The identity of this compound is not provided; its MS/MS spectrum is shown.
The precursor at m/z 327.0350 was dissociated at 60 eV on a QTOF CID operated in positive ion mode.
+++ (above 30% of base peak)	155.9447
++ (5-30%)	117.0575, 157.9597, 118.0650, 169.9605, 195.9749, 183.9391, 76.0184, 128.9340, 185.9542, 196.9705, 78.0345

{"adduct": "[M+H]+", "formula": "C13H15BrN2O3", "rdbe": "7", "smiles": "CC(CN(C(=O)c1cncc(Br)c1)C1CC1)C(=O)O"}
